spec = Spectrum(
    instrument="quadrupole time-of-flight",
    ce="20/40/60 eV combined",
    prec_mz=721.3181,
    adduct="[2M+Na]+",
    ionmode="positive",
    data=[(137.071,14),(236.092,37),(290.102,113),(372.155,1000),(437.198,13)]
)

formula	C18H19N7O
precursor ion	C36H38N14NaO2+
groups	pyridine; pyrazole
smiles	Cc1cnn(CCc2nc(-c3ccc(-n4nc(C)cc4C)nc3)no2)c1
name	2-(3,5-dimethyl-1H-pyrazol-1-yl)-5-{5-[2-(4-methyl-1H-pyrazol-1-yl)ethyl]-1,2,4-oxadiazol-3-yl}pyridine
